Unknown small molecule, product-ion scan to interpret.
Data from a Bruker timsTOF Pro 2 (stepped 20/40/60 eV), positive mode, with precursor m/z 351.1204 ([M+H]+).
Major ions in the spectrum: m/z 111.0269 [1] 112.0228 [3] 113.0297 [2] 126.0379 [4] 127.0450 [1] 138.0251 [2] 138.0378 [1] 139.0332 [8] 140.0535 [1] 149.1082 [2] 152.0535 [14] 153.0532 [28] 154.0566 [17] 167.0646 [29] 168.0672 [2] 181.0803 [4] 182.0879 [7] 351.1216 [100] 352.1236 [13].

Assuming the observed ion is [M+H]+, M is 351.1204 - 1.0073 = 350.1131 Da.
Elemental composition C17H22N2O2S2 (+2.4 ppm, RDBE 8), picked from 101 formulas within 10 ppm.
How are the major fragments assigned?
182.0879 C9H14N2S+, loss of C8H9O2S
181.0803 C9H13N2S+, loss of C8H10O2S
167.0646 C8H11N2S+, loss of C9H12O2S
154.0566 C7H10N2S+, loss of C10H13O2S
152.0535 C8H10NS+, loss of C9H13NO2S
139.0332 C6H7N2S+, loss of C11H16O2S
126.0379 C6H8NS+, loss of C11H15NO2S
The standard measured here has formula C17H22N2O2S2 and structure CCc1cccc(S(=O)(=O)N(C)C2CCCc3nc(C)sc32)c1.
